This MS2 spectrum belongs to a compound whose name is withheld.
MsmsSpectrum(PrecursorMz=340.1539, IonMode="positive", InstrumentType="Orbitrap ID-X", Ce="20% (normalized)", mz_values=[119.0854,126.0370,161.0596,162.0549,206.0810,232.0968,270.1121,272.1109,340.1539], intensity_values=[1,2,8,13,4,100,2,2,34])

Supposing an [M+H]+ ion, M works out to 340.1539 - 1.0073 = 339.1466 Da.
Neutral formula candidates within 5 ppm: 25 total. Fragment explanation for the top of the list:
C20H21NO4 -1.3 ppm, 97%
C14H22N5O3P +1.8 ppm, 97%
C13H18FN7O3 +3.3 ppm, 97%
Coverage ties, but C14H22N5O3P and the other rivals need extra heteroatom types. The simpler C20H21NO4 is right (-1.3 ppm; RDBE 11).
Explained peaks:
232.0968 C13H14NO3+, loss of C7H8O
206.0810 C11H12NO3+, loss of C9H10O
162.0549 C9H8NO2+, loss of C11H14O2
161.0596 C10H9O2+, loss of C10H13NO2
Note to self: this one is CCCC(=O)Nc1ccc2c(c1)C(=O)CC(c1ccc(OC)cc1)O2, C20H21NO4.
